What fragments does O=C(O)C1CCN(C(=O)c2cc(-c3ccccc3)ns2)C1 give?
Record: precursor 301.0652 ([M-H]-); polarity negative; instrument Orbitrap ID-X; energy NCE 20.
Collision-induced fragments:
dominant [above 30% of base peak]: 160.0219 [C9H6NS-] 301.0645 [C15H13N2O3S-]
intermediate [5-30%]: 56.9799 257.0746 [C14H13N2OS-]
minor [below 5%]: 204.0116
